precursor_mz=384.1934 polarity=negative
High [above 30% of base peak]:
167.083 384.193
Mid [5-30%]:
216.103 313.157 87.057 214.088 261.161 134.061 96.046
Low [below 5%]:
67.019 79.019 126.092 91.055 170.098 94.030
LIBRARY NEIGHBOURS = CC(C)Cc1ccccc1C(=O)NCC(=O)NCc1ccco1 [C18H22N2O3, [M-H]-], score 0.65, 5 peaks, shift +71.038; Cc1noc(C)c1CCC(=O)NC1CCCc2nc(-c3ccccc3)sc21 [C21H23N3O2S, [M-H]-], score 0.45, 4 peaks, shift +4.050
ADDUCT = [M-H]-
FORMULA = C21H27N3O4
GROUPS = amide; benzene ring; furan
SMILES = Cc1ccccc1C(=O)NC(C(=O)N(C)CC(=O)NCc1ccco1)C(C)C
INSTRUMENT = Bruker timsTOF Pro 2
COLLISION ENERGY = 20/40/60 eV combined
CCS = 190.0
